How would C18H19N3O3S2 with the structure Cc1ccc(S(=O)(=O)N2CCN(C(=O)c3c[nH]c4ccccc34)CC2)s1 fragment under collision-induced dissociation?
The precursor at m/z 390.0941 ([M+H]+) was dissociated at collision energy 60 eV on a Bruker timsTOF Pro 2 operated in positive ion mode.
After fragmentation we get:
abundant (> 30 %): m/z 116.050 [C8H6N+] 144.045 [C9H6NO+]
less abundant (5–30 %): m/z 89.039
low abundance (≤ 5 %): m/z 85.076 [C4H9N2+]
CCS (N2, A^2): 190.2
